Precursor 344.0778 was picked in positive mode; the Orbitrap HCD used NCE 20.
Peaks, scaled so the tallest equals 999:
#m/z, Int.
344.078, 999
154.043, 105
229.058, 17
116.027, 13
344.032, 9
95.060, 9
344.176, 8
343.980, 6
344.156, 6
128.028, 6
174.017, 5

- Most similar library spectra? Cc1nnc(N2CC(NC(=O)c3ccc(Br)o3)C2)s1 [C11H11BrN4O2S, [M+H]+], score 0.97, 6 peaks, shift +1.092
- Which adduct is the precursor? [M+H]+
- Monoisotopic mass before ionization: 343.0715
- Possible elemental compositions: C9H19FN5O2PS2 (+1.0 ppm), C18H17NO2S2 (+1.3 ppm), C13H12F3N5OS (-2.7 ppm); 44 CHNOPSFCl formulas within 5 ppm
- Based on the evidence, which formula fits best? C13H12F3N5OS
- Deduced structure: Cc1nnc(N2CC(NC(=O)c3ccc(C(F)(F)F)nc3)C2)s1
